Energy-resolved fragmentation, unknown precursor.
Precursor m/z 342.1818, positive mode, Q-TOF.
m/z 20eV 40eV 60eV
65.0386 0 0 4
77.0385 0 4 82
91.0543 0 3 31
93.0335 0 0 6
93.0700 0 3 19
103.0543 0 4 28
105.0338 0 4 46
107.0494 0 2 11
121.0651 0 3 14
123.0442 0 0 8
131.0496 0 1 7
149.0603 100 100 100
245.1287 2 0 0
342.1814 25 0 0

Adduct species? [M+H]+
Molecular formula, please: C19H23N3O3
Annotated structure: Cc1nn(Cc2cccc3c2OCCO3)c(C)c1C1CCCC(=O)N1
